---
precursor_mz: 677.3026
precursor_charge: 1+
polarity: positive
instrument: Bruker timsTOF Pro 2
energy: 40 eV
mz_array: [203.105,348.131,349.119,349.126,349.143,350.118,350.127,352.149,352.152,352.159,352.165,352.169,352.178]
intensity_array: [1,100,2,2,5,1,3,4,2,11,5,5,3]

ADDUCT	[2M+Na]+
NEUTRAL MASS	327.1583
FORMULA	C18H21N3O3
SMILES	O=C(O)C1CC2CCCCC2N1C(=O)Cc1cnn2ccccc12
